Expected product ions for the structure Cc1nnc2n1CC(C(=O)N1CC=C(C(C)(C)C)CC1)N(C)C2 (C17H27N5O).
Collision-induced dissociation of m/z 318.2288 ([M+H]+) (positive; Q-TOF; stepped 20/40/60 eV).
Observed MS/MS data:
(82.066, 3);(83.061, 2);(84.057, 4);(110.072, 11);(123.092, 2);(125.082, 3);(134.072, 3);(140.144, 4);(149.082, 2);(151.098, 79);(179.093, 2);(318.229, 100)
